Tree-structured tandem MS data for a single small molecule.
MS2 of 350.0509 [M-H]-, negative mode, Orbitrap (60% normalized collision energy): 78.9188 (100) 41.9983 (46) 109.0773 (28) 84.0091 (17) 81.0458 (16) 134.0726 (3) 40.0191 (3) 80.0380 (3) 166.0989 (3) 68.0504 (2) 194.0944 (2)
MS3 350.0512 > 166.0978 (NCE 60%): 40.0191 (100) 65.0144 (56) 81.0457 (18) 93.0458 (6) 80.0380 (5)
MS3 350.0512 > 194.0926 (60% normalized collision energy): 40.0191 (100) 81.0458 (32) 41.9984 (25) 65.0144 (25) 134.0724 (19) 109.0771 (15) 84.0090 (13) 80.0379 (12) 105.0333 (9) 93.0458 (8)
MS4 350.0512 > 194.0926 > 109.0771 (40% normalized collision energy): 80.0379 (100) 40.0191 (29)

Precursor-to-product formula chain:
C15H17BrN3O2- -(C7H5BrO)-> C8H12N3O-
C15H17BrN3O2- -(C6H5Br)-> C9H12N3O2- -(C3H3NO2)-> C6H9N2-
formula	C15H18BrN3O2
smiles	CCCc1cc(C(=O)NCC(O)c2cccc(Br)c2)n[nH]1
